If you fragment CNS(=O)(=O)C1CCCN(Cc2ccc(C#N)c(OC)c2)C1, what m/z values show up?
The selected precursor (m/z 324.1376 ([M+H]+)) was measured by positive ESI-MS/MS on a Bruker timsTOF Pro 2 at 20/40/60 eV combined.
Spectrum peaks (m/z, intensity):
Large, >30%: 146.0606 [C9H8NO+]	229.1340 [C14H17N2O+]	324.1383 [C15H22N3O3S+]
Medium, 5-30%: 77.0388 [C6H5+]	84.0812 [C5H10N+]	89.0391 [C7H5+]	91.0548 [C7H7+]	116.0497 [C8H6N+]	118.0653 [C8H8N+]
Small, <5%: 82.0653 [C5H8N+]	103.0421 [C7H5N+]	105.0336 [C7H5O+]	119.0492 [C8H7O+]	131.0366 [C8H5NO+]	177.0697
